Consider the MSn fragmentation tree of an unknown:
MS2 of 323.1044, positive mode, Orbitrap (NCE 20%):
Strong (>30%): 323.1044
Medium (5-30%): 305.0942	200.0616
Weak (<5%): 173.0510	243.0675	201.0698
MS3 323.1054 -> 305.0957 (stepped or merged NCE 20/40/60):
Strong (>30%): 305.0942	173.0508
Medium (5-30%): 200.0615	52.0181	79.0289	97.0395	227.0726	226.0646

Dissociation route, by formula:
C16H12FN6O+ -(H2O)-> C16H10FN6+
1. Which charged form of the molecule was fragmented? [M+H]+
2. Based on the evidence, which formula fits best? C16H11FN6O
3. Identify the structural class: Benzodiazines
4. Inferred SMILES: O=C(NNc1nc2cc(F)ccc2n2cccc12)c1cnccn1
